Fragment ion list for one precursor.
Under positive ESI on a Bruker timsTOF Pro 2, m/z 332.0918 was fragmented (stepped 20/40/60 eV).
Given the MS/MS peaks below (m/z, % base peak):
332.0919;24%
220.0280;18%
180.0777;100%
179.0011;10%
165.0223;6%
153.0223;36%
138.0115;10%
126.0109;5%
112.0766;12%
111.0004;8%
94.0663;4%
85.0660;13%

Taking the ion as [M+H]+, the neutral mass is 332.0918 - 1.0073 = 331.0845 Da.
75 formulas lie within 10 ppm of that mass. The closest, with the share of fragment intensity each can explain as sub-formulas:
C10H11F2N7O4 +1.4 ppm, 100%
C13H13N7O2S -1.9 ppm, 100%
C12H17N3O6S +2.2 ppm, 100%
C15H14ClN5O2 +2.8 ppm, 100%
The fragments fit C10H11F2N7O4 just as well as C15H14ClN5O2, but the true formula is C15H14ClN5O2 (+2.8 ppm, RDBE 11).
Fragment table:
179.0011 C8H4ClN2O+, loss of C7H11N3O
153.0223 C7H6ClN2+, loss of C8H9N3O2
111.0004 C6H4Cl+, loss of C9H11N5O2
85.0660 C5H9O+, loss of C10H6ClN5O
Proposed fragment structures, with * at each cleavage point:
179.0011 *c1nc(-c2ccccc2Cl)no1
111.0004 *c1ccccc1Cl
85.0660 *CC1(C)COC1
So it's CC1(Cn2cc(-c3nc(-c4ccccc4Cl)no3)nn2)COC1, which fits C15H14ClN5O2.
